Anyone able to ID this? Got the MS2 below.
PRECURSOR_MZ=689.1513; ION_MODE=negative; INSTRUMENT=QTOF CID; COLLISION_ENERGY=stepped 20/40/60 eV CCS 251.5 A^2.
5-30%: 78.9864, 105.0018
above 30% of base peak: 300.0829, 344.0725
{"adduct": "[2M-H]-", "formula": "C15H20ClNO4S", "smiles": "O=C(O)CS(=O)(=O)CCN1CCC(c2ccc(Cl)cc2)CC1", "name": "2-{2-[4-(4-chlorophenyl)piperidin-1-yl]ethanesulfonyl}acetic acid"}
